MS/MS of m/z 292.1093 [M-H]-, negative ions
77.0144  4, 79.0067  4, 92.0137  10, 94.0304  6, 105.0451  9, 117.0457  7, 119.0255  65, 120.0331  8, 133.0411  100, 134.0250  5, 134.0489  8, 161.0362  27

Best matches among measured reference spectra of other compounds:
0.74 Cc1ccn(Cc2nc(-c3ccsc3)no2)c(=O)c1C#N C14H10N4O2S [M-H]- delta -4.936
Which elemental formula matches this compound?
C17H15N3O2
Can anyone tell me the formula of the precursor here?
C17H14N3O2-
Peak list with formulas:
161.0362 C8H5N2O2-, 133.0411 C7H5N2O-, 119.0255 C6H3N2O-
Deduced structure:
c1(C#N)cccc(C(C)Nc2ccc3c(c2)OCC(=O)N3)c1
Which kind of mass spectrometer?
Bruker timsTOF Pro 2
Energy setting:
60 eV
CCS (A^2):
179.1
